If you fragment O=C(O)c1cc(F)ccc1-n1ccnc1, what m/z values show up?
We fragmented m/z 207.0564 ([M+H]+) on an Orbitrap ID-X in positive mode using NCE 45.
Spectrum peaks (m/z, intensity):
162.0351 999
189.0461 897
152.0508 617
180.0458 574
207.0567 505
109.0449 424
134.0402 382
136.0559 188
161.0512 141
163.0668 56
135.0480 54
148.0194 42
107.0293 39
124.0559 25
116.0496 22
